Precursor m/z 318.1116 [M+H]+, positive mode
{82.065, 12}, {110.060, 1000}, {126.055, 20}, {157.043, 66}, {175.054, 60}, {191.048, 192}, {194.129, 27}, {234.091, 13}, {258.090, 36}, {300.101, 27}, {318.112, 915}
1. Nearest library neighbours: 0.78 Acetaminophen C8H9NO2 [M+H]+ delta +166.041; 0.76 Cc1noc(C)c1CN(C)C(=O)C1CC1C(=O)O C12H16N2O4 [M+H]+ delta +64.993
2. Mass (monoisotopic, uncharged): 317.1045
3. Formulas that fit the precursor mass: C14H16N5O2P (+0.5 ppm), C12H19N3O5S (-0.7 ppm), C8H15F4N7S (-0.8 ppm), C7H18Cl2FN9 (-1.0 ppm); 28 CHNOPSFCl formulas within 5 ppm
4. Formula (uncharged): C12H19N3O5S
5. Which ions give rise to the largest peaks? 258.090 C10H16N3O3S+, 175.054 C6H11N2O2S+, 157.043 C6H9N2OS+, 110.060 C6H8NO+
6. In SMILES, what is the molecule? CCn1cc(S(=O)(=O)N2CCOC(CC(=O)O)C2)nc1C
7. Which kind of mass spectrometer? Orbitrap ID-X
8. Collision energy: NCE 20
